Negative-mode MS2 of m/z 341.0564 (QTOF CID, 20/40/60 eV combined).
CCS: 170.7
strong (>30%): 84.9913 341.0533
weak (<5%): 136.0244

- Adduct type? [M-H]-
- What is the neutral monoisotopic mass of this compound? 342.0628
- Proposed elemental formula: C15H10F4N2O3
- Assign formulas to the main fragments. 84.9913 CF3O-
- Structure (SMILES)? NC(=O)c1cc(NC(=O)c2ccccc2OC(F)(F)F)ccc1F
